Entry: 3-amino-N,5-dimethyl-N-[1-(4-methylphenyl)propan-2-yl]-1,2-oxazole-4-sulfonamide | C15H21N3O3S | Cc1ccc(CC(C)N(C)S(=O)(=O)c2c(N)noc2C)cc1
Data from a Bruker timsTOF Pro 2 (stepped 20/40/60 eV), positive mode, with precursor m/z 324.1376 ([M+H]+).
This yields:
105.0705 100 C8H9+
133.1020 41 C10H13+
324.1381 8 C15H22N3O3S+
192.0445 7
79.0551 5 C6H7+
77.0395 5 C6H5+
103.0549 4 C8H7+
Ion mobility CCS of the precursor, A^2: 165.8
